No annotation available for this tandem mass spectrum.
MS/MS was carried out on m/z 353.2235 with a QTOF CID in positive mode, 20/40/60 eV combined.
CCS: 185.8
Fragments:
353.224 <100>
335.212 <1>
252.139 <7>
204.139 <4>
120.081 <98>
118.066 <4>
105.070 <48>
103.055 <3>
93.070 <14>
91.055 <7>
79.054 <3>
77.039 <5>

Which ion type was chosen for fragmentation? [M+H]+. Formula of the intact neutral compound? C22H28N2O2. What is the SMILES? Cc1ccccc1CC(=O)NCc1ccccc1CN1CCC(O)CC1. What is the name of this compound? N-({2-[(4-hydroxypiperidin-1-yl)methyl]phenyl}methyl)-2-(2-methylphenyl)acetamide.
